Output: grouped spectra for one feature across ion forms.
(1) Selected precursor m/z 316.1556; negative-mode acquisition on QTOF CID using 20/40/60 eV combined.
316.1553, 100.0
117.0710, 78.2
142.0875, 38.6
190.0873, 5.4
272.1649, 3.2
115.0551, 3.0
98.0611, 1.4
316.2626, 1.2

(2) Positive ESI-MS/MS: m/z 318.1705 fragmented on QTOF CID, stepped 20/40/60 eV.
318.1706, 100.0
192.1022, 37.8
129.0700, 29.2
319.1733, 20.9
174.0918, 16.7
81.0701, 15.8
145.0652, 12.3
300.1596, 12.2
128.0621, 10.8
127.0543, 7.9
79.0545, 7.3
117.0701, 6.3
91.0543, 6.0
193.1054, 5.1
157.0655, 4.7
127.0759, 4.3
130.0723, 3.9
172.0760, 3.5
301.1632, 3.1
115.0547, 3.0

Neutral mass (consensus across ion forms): 317.1629 from 316.1556 as [M-H]-; 317.1632 from 318.1705 as [M+H]+
Question: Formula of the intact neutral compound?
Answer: C18H23NO4
Question: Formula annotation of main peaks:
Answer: from the [M-H]- precursor, 272.1649 C17H22NO2-; 190.0873 C11H12NO2-; 142.0875 C7H12NO2-; 117.0710 C9H9-
Question: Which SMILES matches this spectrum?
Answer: CC1CC(C(=O)N2CC(C(=O)O)C(c3ccccc3)C2)CCO1
